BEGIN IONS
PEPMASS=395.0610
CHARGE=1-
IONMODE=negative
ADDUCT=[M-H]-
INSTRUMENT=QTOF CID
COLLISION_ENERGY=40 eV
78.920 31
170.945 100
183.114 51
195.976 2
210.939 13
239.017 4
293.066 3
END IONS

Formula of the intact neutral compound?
C17H21BrN2O4
Elucidated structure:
O=C(O)C(C1CC1)N1CCN(C(=O)COc2ccc(Br)cc2)CC1
Best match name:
2-{4-[2-(4-bromophenoxy)acetyl]piperazin-1-yl}-2-cyclopropylacetic acid
